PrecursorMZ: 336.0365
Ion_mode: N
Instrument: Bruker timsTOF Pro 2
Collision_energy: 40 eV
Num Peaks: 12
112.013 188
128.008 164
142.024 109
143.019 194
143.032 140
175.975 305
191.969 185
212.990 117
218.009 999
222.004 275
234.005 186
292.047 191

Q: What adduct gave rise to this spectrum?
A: [M-H]-
Q: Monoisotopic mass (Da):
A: 337.0432
Q: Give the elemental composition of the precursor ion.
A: C12H12F2NO6S-
Q: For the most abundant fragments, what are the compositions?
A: 292.047 C11H12F2NO4S-; 218.009 C8H6F2NO2S-; 191.969 C6H2F2O3S-; 175.975 C6H2F2O2S-; 143.032 C7H5F2O-; 142.024 C7H4F2O-; 128.008 C6H2F2O-; 112.013 C6H2F2-
Q: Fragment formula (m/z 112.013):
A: C6H2F2-
Q: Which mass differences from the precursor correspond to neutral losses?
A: CO2 (carbon dioxide) to 292.047
Q: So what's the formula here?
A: C12H13F2NO6S
Q: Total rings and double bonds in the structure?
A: 6
Q: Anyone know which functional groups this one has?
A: carboxylic acid; methoxy; sulfonamide; benzene ring; morpholine; aryl fluoride
Q: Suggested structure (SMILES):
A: COc1cc(F)c(S(=O)(=O)N2CCOC(C(=O)O)C2)cc1F
